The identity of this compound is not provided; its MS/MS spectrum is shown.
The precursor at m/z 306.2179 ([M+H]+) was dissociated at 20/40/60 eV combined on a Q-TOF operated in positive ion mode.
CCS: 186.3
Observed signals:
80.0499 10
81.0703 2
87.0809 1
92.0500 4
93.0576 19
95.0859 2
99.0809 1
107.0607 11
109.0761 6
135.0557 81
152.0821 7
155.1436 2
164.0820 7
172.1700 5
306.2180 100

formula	C17H27N3O2
smiles	CC(C)(C)C1OCCCC1CNC(=O)NCc1ccncc1
